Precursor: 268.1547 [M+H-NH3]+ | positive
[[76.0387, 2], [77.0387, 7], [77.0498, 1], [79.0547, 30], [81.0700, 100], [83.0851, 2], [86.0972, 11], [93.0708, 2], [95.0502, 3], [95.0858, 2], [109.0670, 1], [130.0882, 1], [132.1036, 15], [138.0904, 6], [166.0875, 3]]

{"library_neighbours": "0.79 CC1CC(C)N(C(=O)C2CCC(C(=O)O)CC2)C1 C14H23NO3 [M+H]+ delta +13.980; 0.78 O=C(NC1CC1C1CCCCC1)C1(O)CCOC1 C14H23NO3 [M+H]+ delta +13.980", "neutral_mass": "284.1736", "candidate_formulas": "C14H24N2O4 (+1.3 ppm), C11H25FN2O5 (-2.7 ppm), C14H24F4O (-8.3 ppm), C12H23F3N2O2 (+9.9 ppm); 14 CHNOPSFCl formulas within 10 ppm", "formula": "C14H24N2O4", "fragments": "138.0904 C8H12NO+; 86.0972 C5H12N+; 81.0700 C6H9+; 79.0547 C6H7+; 77.0387 C6H5+", "smiles": "CC(C)CN(CC(N)=O)C(=O)C1CCCC(C(=O)O)C1", "name": "3-[(carbamoylmethyl)(2-methylpropyl)carbamoyl]cyclohexane-1-carboxylic acid", "instrument": "Bruker timsTOF Pro 2", "collision_energy": "40 eV", "ccs": "158.8"}
